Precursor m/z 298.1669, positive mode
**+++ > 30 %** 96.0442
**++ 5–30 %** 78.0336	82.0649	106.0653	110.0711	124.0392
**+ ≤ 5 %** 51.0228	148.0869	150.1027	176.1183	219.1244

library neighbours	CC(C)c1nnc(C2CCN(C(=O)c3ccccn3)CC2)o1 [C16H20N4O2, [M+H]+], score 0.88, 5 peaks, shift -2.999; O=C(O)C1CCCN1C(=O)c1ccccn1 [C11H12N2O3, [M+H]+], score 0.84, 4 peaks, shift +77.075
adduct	[M+H]+
candidate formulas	C13H28FNOS2 (0.0 ppm), C16H19N5O (+2.2 ppm), C8H23N7O3S (+4.4 ppm); 10 CHNOPSFCl formulas within 5 ppm
formula	C16H19N5O
precursor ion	C16H20N5O+
fragments	176.1183 C10H14N3+; 110.0711 C5H8N3+; 96.0442 C5H6NO+; 82.0649 C5H8N+; 78.0336 C5H4N+
smiles	O=C(c1ccccn1)N1CCC(c2nnc3n2CCC3)CC1
instrument	Orbitrap ID-X
collision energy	NCE 60
